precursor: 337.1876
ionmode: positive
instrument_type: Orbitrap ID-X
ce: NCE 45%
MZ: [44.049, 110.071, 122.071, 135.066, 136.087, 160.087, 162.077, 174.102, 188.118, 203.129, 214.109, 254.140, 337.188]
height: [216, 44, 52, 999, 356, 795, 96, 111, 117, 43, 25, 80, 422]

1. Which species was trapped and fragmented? [M+H]+
2. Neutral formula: C17H20N8
3. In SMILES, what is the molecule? Cc1ccnc(N2CC3CN(c4cc(C)nc5ncnn45)CC3C2)n1
